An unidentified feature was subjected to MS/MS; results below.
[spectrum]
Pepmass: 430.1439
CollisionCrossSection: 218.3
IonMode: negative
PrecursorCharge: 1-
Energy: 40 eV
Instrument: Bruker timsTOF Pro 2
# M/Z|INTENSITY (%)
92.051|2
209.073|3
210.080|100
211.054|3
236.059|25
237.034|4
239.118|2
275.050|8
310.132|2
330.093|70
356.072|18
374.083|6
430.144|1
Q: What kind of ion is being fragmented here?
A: [M-H]-
Q: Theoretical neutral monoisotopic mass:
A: 431.1515
Q: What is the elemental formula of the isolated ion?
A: C21H24N3O5S-
Q: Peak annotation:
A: 374.083 C17H16N3O5S-; 356.072 C17H14N3O4S-; 330.093 C16H16N3O3S-
Q: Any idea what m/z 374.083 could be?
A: C17H16N3O5S-
Q: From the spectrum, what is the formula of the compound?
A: C21H25N3O5S
Q: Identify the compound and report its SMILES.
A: CC(C)(C)OC(=O)Nc1ccc(C(=O)Nc2cccc(S(=O)(=O)NC3CC3)c2)cc1
